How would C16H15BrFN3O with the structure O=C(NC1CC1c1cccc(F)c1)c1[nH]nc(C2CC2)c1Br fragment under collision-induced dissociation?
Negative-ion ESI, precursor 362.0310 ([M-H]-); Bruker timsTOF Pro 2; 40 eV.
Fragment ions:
- >30%: 78.920 [Br-] 117.930
- 5-30%: 184.971 [C6H6BrN2-]
Collision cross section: 183.1
